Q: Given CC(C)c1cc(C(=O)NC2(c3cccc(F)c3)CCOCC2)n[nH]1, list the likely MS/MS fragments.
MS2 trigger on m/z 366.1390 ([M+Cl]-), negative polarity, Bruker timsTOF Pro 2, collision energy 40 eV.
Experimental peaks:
[109.077,35]; [152.082,22]; [220.079,5]; [264.076,2]; [312.153,9]; [330.162,100]
Ion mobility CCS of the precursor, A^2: 261.3
